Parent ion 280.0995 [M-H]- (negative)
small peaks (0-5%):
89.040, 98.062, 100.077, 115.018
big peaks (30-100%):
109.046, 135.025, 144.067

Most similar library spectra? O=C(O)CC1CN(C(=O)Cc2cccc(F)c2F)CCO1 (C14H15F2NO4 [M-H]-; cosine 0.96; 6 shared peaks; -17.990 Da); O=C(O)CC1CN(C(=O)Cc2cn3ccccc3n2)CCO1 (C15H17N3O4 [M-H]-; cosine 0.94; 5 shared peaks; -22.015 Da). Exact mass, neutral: 281.1063. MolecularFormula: C14H16FNO4. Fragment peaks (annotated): 144.067 C6H10NO3-, 135.025 C8H4FO-, 109.046 C7H6F-, 100.077 C5H10NO-. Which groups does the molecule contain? carboxylic acid, amide, benzene ring, morpholine, aryl fluoride. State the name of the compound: 2-{4-[2-(3-fluorophenyl)acetyl]morpholin-2-yl}acetic acid. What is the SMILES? C1COC(CC(=O)O)CN1C(=O)Cc1cccc(F)c1. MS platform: Bruker timsTOF Pro 2. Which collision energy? 40 eV. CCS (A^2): 164.5.
